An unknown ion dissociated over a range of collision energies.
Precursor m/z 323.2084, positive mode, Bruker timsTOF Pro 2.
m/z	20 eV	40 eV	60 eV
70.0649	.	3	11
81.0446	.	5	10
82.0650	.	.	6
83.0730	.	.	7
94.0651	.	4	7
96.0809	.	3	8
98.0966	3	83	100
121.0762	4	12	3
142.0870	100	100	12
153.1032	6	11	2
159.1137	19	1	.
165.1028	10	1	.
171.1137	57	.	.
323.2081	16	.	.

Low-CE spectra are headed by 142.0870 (C7H12NO2+); high-CE spectra are headed by 98.0966 (C6H12N+).
- Precursor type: [M+H]+
- Peak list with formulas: 171.1137 C8H15N2O2+; 159.1137 C7H15N2O2+; 153.1032 C8H13N2O+; 142.0870 C7H12NO2+; 121.0762 C7H9N2+; 98.0966 C6H12N+; 70.0649 C4H8N+
- Neutral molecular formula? C16H26N4O3
- Write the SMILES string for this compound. CC(O)C1CCCN1C(=O)NCC1CCCOC1c1cn[nH]c1
- Any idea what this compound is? (2R)-2-(1-hydroxyethyl)-N-{[(2RS,3SR)-2-(1H-pyrazol-4-yl)oxan-3-yl]methyl}pyrrolidine-1-carboxamide
